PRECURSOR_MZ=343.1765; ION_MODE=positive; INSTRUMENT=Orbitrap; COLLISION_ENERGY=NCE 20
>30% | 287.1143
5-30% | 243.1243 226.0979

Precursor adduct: [M+H]+. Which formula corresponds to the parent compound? C18H22N4O3. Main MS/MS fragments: 287.1143 C14H15N4O3+, 243.1243 C13H15N4O+, 226.0979 C13H12N3O+. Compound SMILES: CC(C)(C)OC(=O)N1CC(Cn2nc(-c3cccnc3)ccc2=O)C1.
